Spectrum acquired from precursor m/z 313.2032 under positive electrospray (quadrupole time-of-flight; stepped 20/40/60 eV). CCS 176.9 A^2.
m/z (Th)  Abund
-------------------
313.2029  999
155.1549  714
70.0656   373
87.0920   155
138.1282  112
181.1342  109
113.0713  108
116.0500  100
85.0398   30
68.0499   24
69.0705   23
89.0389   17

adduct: [M+H]+
formula: C18H24N4O
groups: tertiary amine; nitrile; urea; benzene ring; pyrrolidine
smiles: N#Cc1cccc(CNC(=O)NC2CCN(C3CCCC3)C2)c1
